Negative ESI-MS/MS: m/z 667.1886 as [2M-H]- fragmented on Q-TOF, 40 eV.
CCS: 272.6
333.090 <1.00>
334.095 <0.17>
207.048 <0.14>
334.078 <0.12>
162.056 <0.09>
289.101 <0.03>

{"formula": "C16H18N2O4S", "fragments": "162.056 C9H8NO2-", "smiles": "O(C)Cc1cc(NC(=O)c2scnc2C(C)C)cc(C(=O)O)c1", "name": "3-(methoxymethyl)-5-[4-(propan-2-yl)-1,3-thiazole-5-amido]benzoic acid"}
